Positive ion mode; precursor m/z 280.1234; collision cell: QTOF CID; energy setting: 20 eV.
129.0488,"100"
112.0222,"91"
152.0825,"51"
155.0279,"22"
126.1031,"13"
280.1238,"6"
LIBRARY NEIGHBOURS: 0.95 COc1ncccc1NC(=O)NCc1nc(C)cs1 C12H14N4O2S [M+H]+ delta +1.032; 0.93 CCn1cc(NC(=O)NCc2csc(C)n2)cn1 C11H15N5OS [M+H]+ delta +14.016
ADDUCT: [M+H]+
FORMULA: C12H17N5OS
PRECURSOR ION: C12H18N5OS+
FRAGMENTS: 155.0279 C6H7N2OS+; 152.0825 C7H10N3O+; 129.0488 C5H9N2S+; 126.1031 C6H12N3+; 112.0222 C5H6NS+
SMILES: CCc1nn(C)cc1NC(=O)NCc1nc(C)cs1
